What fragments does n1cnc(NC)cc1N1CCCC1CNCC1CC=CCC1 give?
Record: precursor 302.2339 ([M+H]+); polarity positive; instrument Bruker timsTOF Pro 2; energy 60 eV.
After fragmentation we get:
81.0451 93 C4H5N2+
84.0809 14 C5H10N+
108.0558 12 C5H6N3+
120.0560 11 C6H6N3+
122.0714 14 C6H8N3+
136.0872 8 C7H10N3+
137.0826 25 C6H9N4+
149.0826 34 C7H9N4+
149.0949 14 C8H11N3+
163.0982 57 C8H11N4+
164.1191 14 C9H14N3+
191.1295 100 C10H15N4+
CCS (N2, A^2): 178.3
